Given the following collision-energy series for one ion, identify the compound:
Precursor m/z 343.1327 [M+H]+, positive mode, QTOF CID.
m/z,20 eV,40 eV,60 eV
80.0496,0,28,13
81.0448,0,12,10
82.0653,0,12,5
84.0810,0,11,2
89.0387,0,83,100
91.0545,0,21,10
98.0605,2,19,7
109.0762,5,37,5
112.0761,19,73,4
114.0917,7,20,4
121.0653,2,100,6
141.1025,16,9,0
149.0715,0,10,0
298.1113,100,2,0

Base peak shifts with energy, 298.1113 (C14H20NO4S+) first, then 89.0387 (C7H5+) at the top of the ramp.
For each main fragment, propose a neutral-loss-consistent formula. 298.1113 C14H20NO4S+, 141.1025 C7H13N2O+, 121.0653 C8H9O+, 114.0917 C6H12NO+, 112.0761 C6H10NO+, 109.0762 C6H9N2+, 98.0605 C5H8NO+, 91.0545 C7H7+. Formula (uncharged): C15H22N2O5S. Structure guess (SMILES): COCc1cccc(S(=O)(=O)N2CCCC2(COC)C(N)=O)c1.
